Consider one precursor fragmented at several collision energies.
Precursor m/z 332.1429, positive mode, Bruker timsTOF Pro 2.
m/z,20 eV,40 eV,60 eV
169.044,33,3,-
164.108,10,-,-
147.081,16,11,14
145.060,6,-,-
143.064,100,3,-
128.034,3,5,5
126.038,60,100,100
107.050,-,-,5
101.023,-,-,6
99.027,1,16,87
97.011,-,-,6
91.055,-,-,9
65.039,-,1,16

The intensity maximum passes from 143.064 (C6H11N2S+) at low energy to 126.038 (C6H8NS+) at high energy.
What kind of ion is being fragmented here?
[M+H]+
Top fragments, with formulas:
169.044 C7H9N2OS+; 164.108 C10H14NO+; 147.081 C10H11O+; 143.064 C6H11N2S+; 126.038 C6H8NS+; 65.039 C5H5+
What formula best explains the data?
C17H21N3O2S
Please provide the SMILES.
CCc1cnc(CNC(=O)NCCc2ccc3c(c2)CCO3)s1
